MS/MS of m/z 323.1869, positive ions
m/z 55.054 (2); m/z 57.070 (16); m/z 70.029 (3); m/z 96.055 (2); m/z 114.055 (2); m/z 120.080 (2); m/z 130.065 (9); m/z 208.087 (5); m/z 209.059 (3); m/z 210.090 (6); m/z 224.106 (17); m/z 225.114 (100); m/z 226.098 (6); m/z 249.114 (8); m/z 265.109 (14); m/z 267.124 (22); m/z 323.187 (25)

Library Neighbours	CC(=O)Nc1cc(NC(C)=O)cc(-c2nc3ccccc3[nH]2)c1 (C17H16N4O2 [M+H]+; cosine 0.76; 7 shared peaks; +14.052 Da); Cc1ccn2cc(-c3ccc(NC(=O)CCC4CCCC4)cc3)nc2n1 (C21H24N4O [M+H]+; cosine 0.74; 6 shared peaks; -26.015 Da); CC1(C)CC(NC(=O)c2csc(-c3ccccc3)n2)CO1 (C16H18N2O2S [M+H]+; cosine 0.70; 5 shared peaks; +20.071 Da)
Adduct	[M+H]+
Formula	C19H22N4O
Smiles	Cc1c(-c2cccc(NC(=O)CC(C)(C)C)c2)nc2ncccn12
Instrument	Orbitrap ID-X
Collision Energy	NCE 60
